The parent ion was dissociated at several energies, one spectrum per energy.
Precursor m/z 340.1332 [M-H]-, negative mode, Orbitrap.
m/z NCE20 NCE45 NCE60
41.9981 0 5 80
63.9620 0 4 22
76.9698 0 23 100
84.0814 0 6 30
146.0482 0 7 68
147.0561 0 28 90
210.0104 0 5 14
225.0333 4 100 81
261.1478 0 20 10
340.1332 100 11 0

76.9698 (CHO2S-) becomes the base peak at high energy, while 340.1332 (C15H22N3O4S-) holds that role at low energy.
Main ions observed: 261.1478 C14H19N3O2-; 225.0333 C9H9N2O3S-; 210.0104 C8H6N2O3S-; 147.0561 C8H7N2O-; 146.0482 C8H6N2O-; 84.0814 C5H10N-; 76.9698 CHO2S-; 63.9620 O2S-
Deduce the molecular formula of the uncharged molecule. C15H23N3O4S
Identity: N-[(3-methanesulfonamidophenyl)methyl]-2-methyl-1,4-oxazepane-4-carboxamide
Structure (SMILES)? CC1CN(C(=O)NCc2cccc(NS(C)(=O)=O)c2)CCCO1
